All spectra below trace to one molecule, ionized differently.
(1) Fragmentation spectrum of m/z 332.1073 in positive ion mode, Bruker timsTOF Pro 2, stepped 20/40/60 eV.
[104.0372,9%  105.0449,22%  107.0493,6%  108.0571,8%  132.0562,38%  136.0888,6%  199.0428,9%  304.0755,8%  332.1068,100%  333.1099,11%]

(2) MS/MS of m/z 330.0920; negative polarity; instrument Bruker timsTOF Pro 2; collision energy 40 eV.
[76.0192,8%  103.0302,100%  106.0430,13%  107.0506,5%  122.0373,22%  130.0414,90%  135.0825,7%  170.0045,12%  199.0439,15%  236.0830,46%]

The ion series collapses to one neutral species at 331.1000 from 332.1073 as [M+H]+, 331.0993 from 330.0920 as [M-H]-.
Which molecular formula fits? C16H17N3O3S. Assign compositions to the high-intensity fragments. from the [M-H]- precursor, 199.0439 C9H11O3S-, 135.0825 C9H11O-, 130.0414 C7H4N3-, 103.0302 C6H3N2-, 76.0192 C5H2N-. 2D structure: CCOc1ccc(S(=O)(=O)NCc2cncc(C#N)c2)cc1C.
